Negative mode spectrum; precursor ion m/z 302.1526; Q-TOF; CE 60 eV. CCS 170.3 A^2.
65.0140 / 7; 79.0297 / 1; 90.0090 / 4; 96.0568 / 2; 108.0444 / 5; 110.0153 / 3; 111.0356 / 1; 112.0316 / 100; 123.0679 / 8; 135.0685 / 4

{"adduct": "[M-H]-", "formula": "C14H18FN7", "fragments": "135.0685 C6H7N4-; 123.0679 C5H7N4-; 112.0316 C4H3FN3-; 110.0153 C4HFN3-; 108.0444 C4H4N4-; 90.0090 C4N3-", "rdbe": "9", "smiles": "c1c(NC)ncnc1N1CCCC1CNc1cc(F)ncn1"}
